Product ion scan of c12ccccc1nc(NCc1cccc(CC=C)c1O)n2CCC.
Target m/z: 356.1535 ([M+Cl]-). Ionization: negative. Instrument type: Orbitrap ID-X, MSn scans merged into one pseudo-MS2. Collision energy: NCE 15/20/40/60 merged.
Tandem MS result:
strong (>30%): 132.0564 320.1750 174.1034
medium (5-30%): 131.0487
